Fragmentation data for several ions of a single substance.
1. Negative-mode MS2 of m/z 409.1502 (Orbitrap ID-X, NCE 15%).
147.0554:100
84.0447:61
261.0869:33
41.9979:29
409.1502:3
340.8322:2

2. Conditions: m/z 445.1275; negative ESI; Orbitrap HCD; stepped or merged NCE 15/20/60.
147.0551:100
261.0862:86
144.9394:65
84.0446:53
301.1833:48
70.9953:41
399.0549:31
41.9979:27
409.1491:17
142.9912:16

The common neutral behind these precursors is 410.1575 from 409.1502 as [M-H]-; 410.1581 from 445.1275 as [M+Cl]-.
FORMULA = C21H22N4O5
FRAGMENTS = from the [M+Cl]- precursor, 409.1491 C21H21N4O5-, 261.0862 C13H13N2O4-, 147.0551 C8H7N2O-, 84.0446 C4H6NO-, 41.9979 CNO-
CLASS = Organic acids and derivatives > Carboxylic acids and derivatives > Amino acids, peptides, and analogues
SMILES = O=C(CCCNC(=O)N1CC(=O)Nc2ccccc21)NCc1ccc2c(c1)OCO2
